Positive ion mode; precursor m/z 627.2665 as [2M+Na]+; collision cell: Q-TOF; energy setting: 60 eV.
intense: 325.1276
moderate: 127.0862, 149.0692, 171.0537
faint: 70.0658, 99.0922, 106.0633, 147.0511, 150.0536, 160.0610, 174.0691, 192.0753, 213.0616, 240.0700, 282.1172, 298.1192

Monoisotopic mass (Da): 302.1379. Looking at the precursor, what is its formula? C30H36N8NaO6+. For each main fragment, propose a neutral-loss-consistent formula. 325.1276 C15H18N4NaO3+, 149.0692 C6H10N2NaO+, 127.0862 C6H11N2O+. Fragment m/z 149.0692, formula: C6H10N2NaO+. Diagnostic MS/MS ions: 70.0658 = pyrrolinium (proline/pyrrolidine immonium). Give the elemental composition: C15H18N4O3. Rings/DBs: 9. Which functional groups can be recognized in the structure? amide, methoxy, tertiary amine, benzene ring, pyrrolidine. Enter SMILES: COc1cccc(-c2noc(CN3CCCC3C(N)=O)n2)c1.
